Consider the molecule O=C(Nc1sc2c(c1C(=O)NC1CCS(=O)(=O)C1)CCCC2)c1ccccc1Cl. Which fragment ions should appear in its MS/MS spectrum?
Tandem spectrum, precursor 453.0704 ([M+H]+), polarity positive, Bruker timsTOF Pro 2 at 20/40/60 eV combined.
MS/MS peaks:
111.0002 5 C6H4Cl+
138.9954 51
318.0365 100 C16H13ClNO2S+
Ion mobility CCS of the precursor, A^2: 205.9
